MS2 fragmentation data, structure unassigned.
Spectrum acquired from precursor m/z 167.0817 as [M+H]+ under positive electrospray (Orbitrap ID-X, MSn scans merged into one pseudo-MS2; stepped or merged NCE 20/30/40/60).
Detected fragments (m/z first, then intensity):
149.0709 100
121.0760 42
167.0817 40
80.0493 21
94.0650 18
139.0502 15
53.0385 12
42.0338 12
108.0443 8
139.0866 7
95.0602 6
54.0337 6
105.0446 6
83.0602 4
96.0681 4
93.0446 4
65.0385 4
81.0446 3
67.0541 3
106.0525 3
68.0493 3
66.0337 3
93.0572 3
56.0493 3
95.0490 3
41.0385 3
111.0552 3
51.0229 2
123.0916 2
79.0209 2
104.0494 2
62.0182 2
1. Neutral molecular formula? C8H10N2O2
2. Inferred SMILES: Cn1cc(C(=O)O)c(C2CC2)n1
